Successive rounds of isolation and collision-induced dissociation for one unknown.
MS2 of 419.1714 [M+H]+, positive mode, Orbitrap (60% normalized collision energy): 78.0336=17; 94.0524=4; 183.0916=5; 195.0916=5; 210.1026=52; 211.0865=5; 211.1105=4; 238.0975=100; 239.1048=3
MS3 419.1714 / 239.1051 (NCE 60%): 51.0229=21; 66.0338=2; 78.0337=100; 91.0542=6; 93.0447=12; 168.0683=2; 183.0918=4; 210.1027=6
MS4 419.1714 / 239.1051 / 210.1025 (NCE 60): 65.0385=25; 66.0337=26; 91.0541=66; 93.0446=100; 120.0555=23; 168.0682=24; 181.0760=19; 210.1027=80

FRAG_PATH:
C23H23N4O4+, minus C9H10NO3 gives C14H13N3O+, minus CHO gives C13H12N3+
formula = C23H22N4O4
smiles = COc1ccc(OC)c(NC(=O)Cn2c(=O)n(-c3ccc(C)cc3)c3ncccc32)c1
name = N-(2,5-DIMETHOXYPHENYL)-2-[3-(4-METHYLPHENYL)-2-OXO-1H,2H,3H-IMIDAZO[4,5-B]PYRIDIN-1-YL]ACETAMIDE
